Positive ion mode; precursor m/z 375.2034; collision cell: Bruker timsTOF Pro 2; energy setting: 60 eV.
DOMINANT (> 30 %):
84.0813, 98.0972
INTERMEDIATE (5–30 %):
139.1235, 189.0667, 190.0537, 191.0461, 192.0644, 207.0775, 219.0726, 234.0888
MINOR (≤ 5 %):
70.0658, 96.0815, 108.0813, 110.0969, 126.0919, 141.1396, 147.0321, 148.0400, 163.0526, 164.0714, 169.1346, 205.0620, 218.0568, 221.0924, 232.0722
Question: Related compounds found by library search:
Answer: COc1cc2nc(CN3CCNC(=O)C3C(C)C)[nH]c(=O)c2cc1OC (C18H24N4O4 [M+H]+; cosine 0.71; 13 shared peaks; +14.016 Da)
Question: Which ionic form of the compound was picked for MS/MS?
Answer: [M+H]+
Question: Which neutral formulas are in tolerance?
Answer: C19H26N4O4 (+1.9 ppm), C10H31N8O3PS (-4.3 ppm), C13H27N8O3P (+4.7 ppm), C12H23FN10O3 (+6.0 ppm), C17H25F3N4O2 (+8.5 ppm); 62 CHNOPSFCl formulas within 10 ppm
Question: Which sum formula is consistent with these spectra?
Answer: C19H26N4O4
Question: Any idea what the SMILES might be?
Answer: COc1cc2nc(CN(C)C3CCCCN(C)C3=O)[nH]c(=O)c2cc1OC
